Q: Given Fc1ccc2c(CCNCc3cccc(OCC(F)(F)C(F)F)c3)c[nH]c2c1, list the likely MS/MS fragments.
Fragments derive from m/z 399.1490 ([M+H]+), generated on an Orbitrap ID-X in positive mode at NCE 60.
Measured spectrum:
221.059 (999), 162.072 (614), 161.064 (36), 150.072 (32), 142.065 (40), 135.061 (50), 115.054 (61), 91.054 (81)
